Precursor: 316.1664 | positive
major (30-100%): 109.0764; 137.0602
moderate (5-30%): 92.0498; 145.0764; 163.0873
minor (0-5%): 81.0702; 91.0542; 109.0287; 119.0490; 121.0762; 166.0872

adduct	[M+H]+
candidate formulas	C17H21N3O3 (+2.6 ppm), C16H26ClNO3 (-3.2 ppm), C12H21F4N3O2 (+6.8 ppm), C14H25N3O3S (-8.1 ppm); 33 CHNOPSFCl formulas within 10 ppm
formula	C17H21N3O3
fragments	163.0873 C9H11N2O+, 145.0764 C9H9N2+, 137.0602 C8H9O2+, 121.0762 C7H9N2+, 109.0764 C6H9N2+, 109.0287 C6H5O2+, 92.0498 C6H6N+, 91.0542 C7H7+
smiles	Cc1cccc(NC(=O)CCNC(=O)c2occc2C(C)C)n1
instrument	Bruker timsTOF Pro 2
collision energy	40 eV
ccs	176.3
